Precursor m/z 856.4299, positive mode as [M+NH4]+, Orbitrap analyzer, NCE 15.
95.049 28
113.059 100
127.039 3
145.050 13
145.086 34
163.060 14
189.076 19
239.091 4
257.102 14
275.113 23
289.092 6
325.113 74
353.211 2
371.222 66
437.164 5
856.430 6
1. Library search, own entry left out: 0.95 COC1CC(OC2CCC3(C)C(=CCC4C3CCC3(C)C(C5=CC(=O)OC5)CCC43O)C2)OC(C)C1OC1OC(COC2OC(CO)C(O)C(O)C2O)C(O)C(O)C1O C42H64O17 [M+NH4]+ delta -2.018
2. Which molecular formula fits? C42H62O17
3. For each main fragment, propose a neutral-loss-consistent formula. 371.222 C23H31O4+; 325.113 C12H21O10+; 275.113 C12H19O7+; 189.076 C8H13O5+; 163.060 C6H11O5+; 145.086 C7H13O3+; 113.059 C6H9O2+; 95.049 C6H7O+
4. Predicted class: Organooxygen compounds / Carbohydrates and carbohydrate conjugates
5. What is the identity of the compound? Dehydroadynerigenin beta-neritrioside
6. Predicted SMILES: COC1CC(OC2CCC3(C)C(CCC45OC46CC=C(C4=CC(=O)OC4)C6(C)CCC35)C2)OC(C)C1OC1OC(COC2OC(CO)C(O)C(O)C2O)C(O)C(O)C1O
